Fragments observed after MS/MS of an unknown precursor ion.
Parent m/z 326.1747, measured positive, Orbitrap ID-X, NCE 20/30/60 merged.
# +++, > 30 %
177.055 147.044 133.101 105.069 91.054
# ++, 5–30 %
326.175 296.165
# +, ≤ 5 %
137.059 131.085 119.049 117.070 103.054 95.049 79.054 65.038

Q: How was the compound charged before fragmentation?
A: [M+H]+
Q: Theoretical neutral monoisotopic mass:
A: 325.1678
Q: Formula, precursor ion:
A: C20H24NO3+
Q: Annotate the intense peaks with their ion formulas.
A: 296.165 C19H22NO2+, 177.055 C10H9O3+, 147.044 C9H7O2+, 137.059 C8H9O2+, 133.101 C10H13+, 105.069 C8H9+, 91.054 C7H7+, 79.054 C6H7+
Q: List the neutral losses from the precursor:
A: CH2O (formaldehyde) to 296.165
Q: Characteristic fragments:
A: 91.054 = benzyl/tropylium
Q: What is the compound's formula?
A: C20H23NO3
Q: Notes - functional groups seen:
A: amide; alcohol; benzene ring
Q: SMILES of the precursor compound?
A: CCc1ccc(CCNC(=O)c2ccc(C3(O)COC3)cc2)cc1
